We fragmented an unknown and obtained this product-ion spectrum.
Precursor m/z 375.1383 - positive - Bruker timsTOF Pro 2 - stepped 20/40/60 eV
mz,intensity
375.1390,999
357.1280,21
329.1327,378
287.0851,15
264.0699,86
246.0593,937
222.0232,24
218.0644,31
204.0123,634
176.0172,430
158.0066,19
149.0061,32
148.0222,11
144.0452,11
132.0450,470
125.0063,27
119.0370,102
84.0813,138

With [M+H]+ as the ion type, we get M = 375.1383 - 1.0073 = 374.1310.
113 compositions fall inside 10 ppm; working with C19H22N2O4S (+2.7 ppm; RDBE 10).
Product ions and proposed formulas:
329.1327 C18H21N2O2S+, loss of formic acid (or H2O + CO) (CH2O2)
246.0593 C13H12NO2S+, loss of C6H11NO2
204.0123 C10H6NO2S+, loss of C9H17NO2
176.0172 C9H6NOS+, loss of C10H17NO3
84.0813 C5H10N+, loss of C14H13NO4S; tetrahydropyridinium (piperidine type)
For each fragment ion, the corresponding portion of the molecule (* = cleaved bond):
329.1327 *C1CCCCN1C(=O)c1csc(-c2ccc(OC(C)C)cc2)n1
246.0593 *C(=O)c1csc(-c2ccc(OC(C)C)cc2)n1
204.0123 *Oc1ccc(-c2nc(C(*)=O)cs2)cc1
176.0172 *Oc1ccc(-c2nc(*)cs2)cc1
We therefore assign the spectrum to CC(C)Oc1ccc(-c2nc(C(=O)N3CCCCC3C(=O)O)cs2)cc1, a compound of formula C19H22N2O4S.
No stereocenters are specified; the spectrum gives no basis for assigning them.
